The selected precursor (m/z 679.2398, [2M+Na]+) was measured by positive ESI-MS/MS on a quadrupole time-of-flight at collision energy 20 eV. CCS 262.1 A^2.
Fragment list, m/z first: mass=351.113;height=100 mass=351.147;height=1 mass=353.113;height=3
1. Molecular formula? C18H20N2O2S
2. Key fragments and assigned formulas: 351.113 C18H20N2NaO2S+
